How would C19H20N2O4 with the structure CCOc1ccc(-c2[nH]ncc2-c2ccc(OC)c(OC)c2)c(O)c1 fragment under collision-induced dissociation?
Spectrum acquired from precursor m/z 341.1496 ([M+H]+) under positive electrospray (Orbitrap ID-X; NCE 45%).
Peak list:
150.055 9%; 164.070 12%; 178.086 8%; 243.113 12%; 251.081 10% "C15H11N2O2+"; 269.092 13% "C15H13N2O3+"; 280.085 40% "C16H12N2O3+"; 297.087 52% "C16H13N2O4+"; 297.124 21% "C17H17N2O3+"; 298.097 25%; 308.116 25% "C18H16N2O3+"; 312.111 25% "C17H16N2O4+"; 313.119 61% "C17H17N2O4+"; 325.119 100% "C18H17N2O4+"; 326.126 26% "C18H18N2O4+"; 341.150 80% "C19H21N2O4+"
